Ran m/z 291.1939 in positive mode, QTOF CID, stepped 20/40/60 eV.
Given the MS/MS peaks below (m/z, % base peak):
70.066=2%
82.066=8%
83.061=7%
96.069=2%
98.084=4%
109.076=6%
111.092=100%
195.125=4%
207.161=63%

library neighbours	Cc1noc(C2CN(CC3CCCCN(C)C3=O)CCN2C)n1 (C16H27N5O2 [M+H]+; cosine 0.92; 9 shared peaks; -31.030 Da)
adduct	[M+H]+
candidate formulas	C11H23FN6O2 (-0.1 ppm), C12H27N4O2P (-1.9 ppm), C14H22N6O (+3.8 ppm), C16H28F2S (-4.7 ppm), C18H26O3 (-5.4 ppm); 13 CHNOPSFCl formulas within 10 ppm
formula	C14H22N6O
fragments	207.161 C11H19N4+, 195.125 C9H15N4O+, 111.092 C6H11N2+, 109.076 C6H9N2+, 98.084 C5H10N2+, 83.061 C4H7N2+, 82.066 C5H8N+
rdbe	7
smiles	C1CN(C)C(c2nc(C)no2)CN1CCc1ccnn1C
